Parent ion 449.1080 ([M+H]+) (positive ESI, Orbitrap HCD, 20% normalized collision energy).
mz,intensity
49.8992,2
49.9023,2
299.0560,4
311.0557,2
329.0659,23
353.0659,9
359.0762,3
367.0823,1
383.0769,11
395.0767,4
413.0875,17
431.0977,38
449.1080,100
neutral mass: 448.1006
precursor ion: C21H21O11+
fragments: 431.0977 C21H19O10+, 413.0875 C21H17O9+, 383.0769 C20H15O8+, 353.0659 C19H13O7+, 329.0659 C17H13O7+
neutral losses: H2O (water) to 431.0977; H4O2 (two waters) to 413.0875
formula: C21H20O11
rdbe: 12
class: Phenylpropanoids and polyketides > Flavonoids > Flavonoid glycosides
np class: Shikimates and Phenylpropanoids / Flavonoids
groups: phenol, alcohol, benzene ring
smiles: O=c1cc(-c2ccc(O)c(O)c2)oc2c(C3OC(CO)C(O)C(O)C3O)c(O)cc(O)c12
name: Orientin
